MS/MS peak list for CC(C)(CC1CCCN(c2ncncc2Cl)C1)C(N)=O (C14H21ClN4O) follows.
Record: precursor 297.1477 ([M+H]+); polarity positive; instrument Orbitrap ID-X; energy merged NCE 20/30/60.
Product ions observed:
<peaks>
67.0542(137) = C5H7+
69.0699(90) = C5H9+
79.0543(69) = C6H7+
81.0699(309) = C6H9+
123.1168(137) = C9H15+
130.0167(142) = C4H5ClN3+
142.0168(429) = C5H5ClN3+
156.0324(56) = C6H7ClN3+
208.0637(447) = C10H11ClN3+
252.1263(273) = C13H19ClN3+
280.1212(67) = C14H19ClN3O+
297.1477(1000) = C14H22ClN4O+
</peaks>
